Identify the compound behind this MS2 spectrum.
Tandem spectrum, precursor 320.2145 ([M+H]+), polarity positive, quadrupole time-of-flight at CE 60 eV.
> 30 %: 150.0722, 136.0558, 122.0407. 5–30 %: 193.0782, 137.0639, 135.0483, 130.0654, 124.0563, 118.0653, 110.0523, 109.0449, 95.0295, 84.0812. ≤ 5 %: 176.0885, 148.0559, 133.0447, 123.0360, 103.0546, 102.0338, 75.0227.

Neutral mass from [M+H]+: 320.2145 - 1.0073 = 319.2072 Da.
14 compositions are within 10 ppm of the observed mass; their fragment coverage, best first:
C18H26FN3O +3.9 ppm, 100%
C13H29N5O2S +9.5 ppm, 76%
C11H23F2N9 +8.7 ppm, 32%
C21H25N3 +7.4 ppm, 20%
Fragment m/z 95.0295 (C6H4F+) is derivable from C18H26FN3O only; C13H29N5O2S lacks the atoms for it.
Fragment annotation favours C18H26FN3O, with a +3.9 ppm error and RDBE of 7.
Working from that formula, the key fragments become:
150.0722 C9H9FN+, loss of C9H18N2O
137.0639 C8H8FN+, loss of C10H19N2O
136.0558 C8H7FN+, loss of C10H20N2O
135.0483 C8H6FN+, loss of C10H21N2O
122.0407 C7H5FN+, loss of C11H22N2O
95.0295 C6H4F+, loss of C12H23N3O
84.0812 C5H10N+, loss of C13H17FN2O; tetrahydropyridinium (piperidine type)
Bond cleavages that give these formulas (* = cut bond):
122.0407 *C(*)Nc1ccccc1F
95.0295 *c1ccccc1F
Annotation: CCC1(CNC(=O)N2CCC(Nc3ccccc3F)CC2)CC1, C18H26FN3O
